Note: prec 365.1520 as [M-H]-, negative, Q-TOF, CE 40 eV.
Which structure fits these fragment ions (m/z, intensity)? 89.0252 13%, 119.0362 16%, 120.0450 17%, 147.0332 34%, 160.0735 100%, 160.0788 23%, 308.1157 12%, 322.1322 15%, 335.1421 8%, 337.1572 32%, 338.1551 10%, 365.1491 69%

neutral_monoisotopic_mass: 366.1580. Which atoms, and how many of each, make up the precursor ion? C21H21N2O4-. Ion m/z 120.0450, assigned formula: C7H6NO-. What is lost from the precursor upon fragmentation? CO (carbon monoxide) to 337.1572. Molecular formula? C21H22N2O4. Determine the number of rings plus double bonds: 12. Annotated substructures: amide; lactam; methoxy; benzene ring. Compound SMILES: COc1ccc2c(c1)CC(C)N(C(=O)c1ccc3c(c1)OCC(=O)N3)C2C.
